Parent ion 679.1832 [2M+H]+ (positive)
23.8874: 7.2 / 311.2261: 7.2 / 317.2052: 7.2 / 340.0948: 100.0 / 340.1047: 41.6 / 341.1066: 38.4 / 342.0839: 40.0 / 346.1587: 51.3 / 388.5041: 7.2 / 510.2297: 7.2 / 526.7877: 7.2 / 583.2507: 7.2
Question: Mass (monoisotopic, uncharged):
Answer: 339.0889
Question: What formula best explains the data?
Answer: C14H17N3O5S
Question: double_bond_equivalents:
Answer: 8
Question: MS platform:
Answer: Bruker timsTOF Pro 2
Question: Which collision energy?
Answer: 20 eV
Question: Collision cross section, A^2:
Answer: 239.9
